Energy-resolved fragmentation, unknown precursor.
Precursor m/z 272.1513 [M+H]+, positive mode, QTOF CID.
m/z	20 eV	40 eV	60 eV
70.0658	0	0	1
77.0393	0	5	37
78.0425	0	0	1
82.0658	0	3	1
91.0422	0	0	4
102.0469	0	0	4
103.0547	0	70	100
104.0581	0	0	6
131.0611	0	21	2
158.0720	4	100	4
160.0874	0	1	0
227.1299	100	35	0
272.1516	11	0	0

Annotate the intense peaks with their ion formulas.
227.1299 C13H15N4+, 158.0720 C9H8N3+, 77.0393 C6H5+
Formula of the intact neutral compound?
C14H17N5O
Output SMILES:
NC(=O)C1CCCN1Cc1ncn(-c2ccccc2)n1
Name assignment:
1-[(1-phenyl-1H-1,2,4-triazol-3-yl)methyl]pyrrolidine-2-carboxamide
